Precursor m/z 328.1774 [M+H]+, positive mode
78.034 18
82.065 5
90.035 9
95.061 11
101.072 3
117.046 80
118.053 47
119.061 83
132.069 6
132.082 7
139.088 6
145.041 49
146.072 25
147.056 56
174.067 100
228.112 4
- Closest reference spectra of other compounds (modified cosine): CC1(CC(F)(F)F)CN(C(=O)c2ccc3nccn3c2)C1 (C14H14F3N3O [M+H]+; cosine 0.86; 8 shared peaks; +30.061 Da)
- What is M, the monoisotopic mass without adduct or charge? 327.1695
- Which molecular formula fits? C17H21N5O2
- From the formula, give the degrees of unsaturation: 10
- What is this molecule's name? 1-(1-{imidazo[1,2-a]pyridine-6-carbonyl}piperidin-4-yl)-1,3-diazinan-2-one
- Suggested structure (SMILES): O=C(c1ccc2nccn2c1)N1CCC(N2CCCNC2=O)CC1
- MS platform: Bruker timsTOF Pro 2
- Which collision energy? 60 eV
- CCS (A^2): 178.8
